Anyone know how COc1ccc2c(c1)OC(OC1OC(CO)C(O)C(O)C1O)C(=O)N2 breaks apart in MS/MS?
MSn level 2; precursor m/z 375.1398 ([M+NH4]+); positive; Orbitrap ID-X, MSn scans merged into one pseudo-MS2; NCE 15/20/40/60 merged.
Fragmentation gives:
S [above 30% of base peak]: [95.049 [C6H7O+] 150.055 [C8H8NO2+] 178.050 [C9H8NO3+] 196.061 [C9H10NO4+]]
M [5-30%]: [79.042 [C5H5N+] 107.037 [C6H5NO+] 122.060 [C7H8NO+] 135.032 [C7H5NO2+]]
W [below 5%]: [52.031 [C4H4+] 65.039 [C5H5+] 90.034 [C6H4N+] 123.044 [C7H7O2+]]
